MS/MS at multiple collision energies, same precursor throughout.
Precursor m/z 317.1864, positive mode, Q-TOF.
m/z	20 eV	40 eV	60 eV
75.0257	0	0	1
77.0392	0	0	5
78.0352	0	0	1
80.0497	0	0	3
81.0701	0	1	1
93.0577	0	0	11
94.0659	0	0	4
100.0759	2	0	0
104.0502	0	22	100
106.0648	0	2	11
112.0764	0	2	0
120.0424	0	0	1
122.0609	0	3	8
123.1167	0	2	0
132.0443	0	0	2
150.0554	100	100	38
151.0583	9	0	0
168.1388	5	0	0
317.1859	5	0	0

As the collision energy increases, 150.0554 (C8H8NO2+) gives way to 104.0502 (C7H6N+) as the dominant ion.
Adduct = [M+H]+
Formula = C18H24N2O3
Smiles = CC(C)=CC1C(C(=O)NC(Cc2ccncc2)C(=O)O)C1(C)C
